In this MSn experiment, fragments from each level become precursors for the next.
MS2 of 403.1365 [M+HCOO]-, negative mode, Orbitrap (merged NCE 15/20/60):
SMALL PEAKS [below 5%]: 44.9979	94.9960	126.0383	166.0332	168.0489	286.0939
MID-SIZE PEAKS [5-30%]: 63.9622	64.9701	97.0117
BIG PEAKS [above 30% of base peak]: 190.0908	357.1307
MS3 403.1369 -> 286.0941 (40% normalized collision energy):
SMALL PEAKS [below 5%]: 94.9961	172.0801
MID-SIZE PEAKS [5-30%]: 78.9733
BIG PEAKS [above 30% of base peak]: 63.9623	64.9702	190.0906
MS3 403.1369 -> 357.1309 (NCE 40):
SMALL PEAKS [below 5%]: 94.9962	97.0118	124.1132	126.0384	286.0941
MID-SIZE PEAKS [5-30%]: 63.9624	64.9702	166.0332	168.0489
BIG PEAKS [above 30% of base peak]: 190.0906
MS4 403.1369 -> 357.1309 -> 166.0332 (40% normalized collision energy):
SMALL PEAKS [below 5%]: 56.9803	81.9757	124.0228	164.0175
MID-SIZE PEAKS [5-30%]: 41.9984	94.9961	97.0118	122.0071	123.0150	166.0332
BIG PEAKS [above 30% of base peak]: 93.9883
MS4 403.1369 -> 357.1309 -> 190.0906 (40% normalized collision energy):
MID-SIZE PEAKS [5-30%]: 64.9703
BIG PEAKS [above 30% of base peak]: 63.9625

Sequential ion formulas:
C17H27N2O5S2- -(C4H7NO3)-> C13H20NO2S2-
C17H27N2O5S2- -(CH2O2)-> C16H25N2O3S2- -(C8H17NO2S)-> C8H8NOS-
C17H27N2O5S2- -(CH2O2)-> C16H25N2O3S2- -(C8H9NOS)-> C8H16NO2S-
Q: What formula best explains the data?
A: C16H26N2O3S2
Q: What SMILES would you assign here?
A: CC(=O)NCCc1ccc(S(=O)(=O)NC2CCCCCCC2)s1
